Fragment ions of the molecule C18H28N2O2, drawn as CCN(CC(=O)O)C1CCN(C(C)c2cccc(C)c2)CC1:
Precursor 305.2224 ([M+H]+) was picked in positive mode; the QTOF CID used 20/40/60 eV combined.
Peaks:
+++ (>30%): [119.0861 [C9H11+], 202.1603 [C14H20N+], 305.2228 [C18H29N2O2+], 84.0814 [C5H10N+]]
++ (5-30%): [91.0545 [C7H7+], 117.0705 [C9H9+], 104.0632 [C8H8+], 187.1436 [C9H19N2O2+], 103.0540 [C8H7+]]
+ (<5%): [104.0730 [C4H10NO2+], 79.0548 [C6H7+], 122.0728 [C8H10O+]]
